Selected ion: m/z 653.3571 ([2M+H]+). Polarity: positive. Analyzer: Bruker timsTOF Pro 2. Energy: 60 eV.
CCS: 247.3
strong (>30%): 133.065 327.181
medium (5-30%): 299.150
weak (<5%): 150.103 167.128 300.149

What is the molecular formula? C18H22N4O2. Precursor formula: C36H45N8O4+. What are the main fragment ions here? 327.181 C18H23N4O2+; 299.150 C16H19N4O2+; 133.065 C9H9O+. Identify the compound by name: N-[(5-cyclobutyl-4-methyl-4H-1,2,4-triazol-3-yl)methyl]-3,4-dihydro-1H-2-benzopyran-1-carboxamide. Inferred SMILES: c1(C2CCC2)nnc(CNC(=O)C2OCCc3ccccc32)n1C.
